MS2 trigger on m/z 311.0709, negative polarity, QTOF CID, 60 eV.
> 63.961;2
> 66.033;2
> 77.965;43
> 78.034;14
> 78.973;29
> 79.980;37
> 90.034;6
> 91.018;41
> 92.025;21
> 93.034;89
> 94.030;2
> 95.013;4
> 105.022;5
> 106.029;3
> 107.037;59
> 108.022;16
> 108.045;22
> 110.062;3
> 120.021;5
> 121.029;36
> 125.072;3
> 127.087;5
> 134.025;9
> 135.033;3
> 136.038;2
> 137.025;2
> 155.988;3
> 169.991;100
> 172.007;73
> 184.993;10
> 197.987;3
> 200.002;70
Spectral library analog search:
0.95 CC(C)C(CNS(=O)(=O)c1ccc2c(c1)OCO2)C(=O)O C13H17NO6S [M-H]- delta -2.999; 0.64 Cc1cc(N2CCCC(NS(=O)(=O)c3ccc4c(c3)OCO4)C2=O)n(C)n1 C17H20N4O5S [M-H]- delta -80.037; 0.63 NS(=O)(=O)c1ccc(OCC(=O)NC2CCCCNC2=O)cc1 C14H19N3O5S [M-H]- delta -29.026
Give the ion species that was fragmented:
[M-H]-
So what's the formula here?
C13H16N2O5S
Tentative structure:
CC1NC(=O)CCC1NS(=O)(=O)c1ccc2c(c1)OCO2
